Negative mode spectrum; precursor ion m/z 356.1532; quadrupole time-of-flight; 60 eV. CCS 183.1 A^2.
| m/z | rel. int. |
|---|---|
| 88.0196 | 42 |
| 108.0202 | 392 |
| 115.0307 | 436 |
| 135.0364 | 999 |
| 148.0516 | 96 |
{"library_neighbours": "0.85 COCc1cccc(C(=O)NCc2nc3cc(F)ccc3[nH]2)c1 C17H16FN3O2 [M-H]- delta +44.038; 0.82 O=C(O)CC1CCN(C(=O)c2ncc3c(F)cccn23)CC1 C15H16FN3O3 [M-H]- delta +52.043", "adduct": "[M-H]-", "candidate_formulas": "C18H20FN5O2 (+1.0 ppm), C13H21ClFN9 (+3.4 ppm), C20H23NO5 (+8.0 ppm); 52 CHNOPSFCl formulas within 10 ppm", "formula": "C18H20FN5O2", "precursor_ion": "C18H19FN5O2-", "fragments": "135.0364 C7H4FN2-, 115.0307 C7H3N2-, 108.0202 C4H2N3O-", "smiles": "c1ccc(F)c(C#N)c1N1CCCC(c2n[nH]cc2NC(=O)COC)C1"}
